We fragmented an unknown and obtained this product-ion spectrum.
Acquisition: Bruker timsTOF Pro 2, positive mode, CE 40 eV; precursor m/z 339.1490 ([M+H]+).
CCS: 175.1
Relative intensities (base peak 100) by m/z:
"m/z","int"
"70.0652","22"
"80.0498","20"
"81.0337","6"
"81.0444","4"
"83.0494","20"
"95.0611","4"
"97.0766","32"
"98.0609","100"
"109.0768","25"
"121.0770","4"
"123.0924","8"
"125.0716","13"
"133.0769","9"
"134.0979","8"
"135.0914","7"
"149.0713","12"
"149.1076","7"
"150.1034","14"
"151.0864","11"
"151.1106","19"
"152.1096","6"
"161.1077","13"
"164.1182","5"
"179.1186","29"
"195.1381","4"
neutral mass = 338.1413
precursor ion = C15H23N4O3S+
fragments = 179.1186 C10H15N2O+, 150.1034 C8H12N3+, 109.0768 C6H9N2+, 98.0609 C5H8NO+, 97.0766 C5H9N2+, 83.0494 C5H7O+, 80.0498 C5H6N+, 70.0652 C4H8N+
formula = C15H22N4O3S
smiles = CCn1cc(C2OCCCC2NS(=O)(=O)CC2(C#N)CC2)cn1
